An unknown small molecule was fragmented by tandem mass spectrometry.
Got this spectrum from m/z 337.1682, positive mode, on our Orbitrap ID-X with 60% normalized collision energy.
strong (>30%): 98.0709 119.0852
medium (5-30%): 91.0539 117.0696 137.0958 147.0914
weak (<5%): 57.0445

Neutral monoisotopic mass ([M+H]+): 337.1682 - 1.0073 = 336.1609 Da
Of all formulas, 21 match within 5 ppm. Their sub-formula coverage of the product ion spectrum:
C9H21FN10OS +1.4 ppm, 100%
C16H24N4O2S -3.2 ppm, 100%
C16H21FN4O3 +3.4 ppm, 100%
C14H18F2N8 -3.9 ppm, 95%
C16H24N4O2S or C16H21FN4O3? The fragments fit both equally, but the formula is C16H24N4O2S (-3.2 ppm, RDBE 7).
Assigned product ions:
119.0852 C9H11+, loss of C7H14N4O2S
117.0696 C9H9+, loss of C7H16N4O2S
98.0709 C4H8N3+, loss of C12H17NO2S
Verdict: Cc1cc(C)c(S(=O)(=O)NCC(C)n2nc(C)nc2C)c(C)c1 (formula C16H24N4O2S).
